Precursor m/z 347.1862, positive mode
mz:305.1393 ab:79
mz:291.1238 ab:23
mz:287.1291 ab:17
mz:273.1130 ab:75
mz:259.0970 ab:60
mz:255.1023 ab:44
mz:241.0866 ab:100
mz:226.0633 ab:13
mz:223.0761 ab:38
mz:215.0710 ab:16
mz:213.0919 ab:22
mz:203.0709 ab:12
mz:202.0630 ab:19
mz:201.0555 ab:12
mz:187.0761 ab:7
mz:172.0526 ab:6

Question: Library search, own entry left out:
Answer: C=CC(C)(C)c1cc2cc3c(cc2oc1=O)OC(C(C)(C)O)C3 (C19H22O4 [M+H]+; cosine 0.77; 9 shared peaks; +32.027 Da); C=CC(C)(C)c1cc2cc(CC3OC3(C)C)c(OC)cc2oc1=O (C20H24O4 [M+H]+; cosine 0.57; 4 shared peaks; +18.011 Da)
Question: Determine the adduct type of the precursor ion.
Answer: [M+H]+
Question: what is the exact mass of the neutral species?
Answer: 346.1780
Question: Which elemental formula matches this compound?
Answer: C20H26O5
Question: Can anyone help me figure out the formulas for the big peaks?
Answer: 305.1393 C17H21O5+, 273.1130 C16H17O4+, 259.0970 C15H15O4+, 255.1023 C16H15O3+, 241.0866 C15H13O3+
Question: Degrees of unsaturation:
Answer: 8
Question: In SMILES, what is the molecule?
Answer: C=CC(C)(C)c1cc2cc(CC(O)C(C)(C)O)c(OC)cc2oc1=O
Question: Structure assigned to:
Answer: Swietenocoumarin I
Question: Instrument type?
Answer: Orbitrap ID-X
Question: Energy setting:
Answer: NCE 45
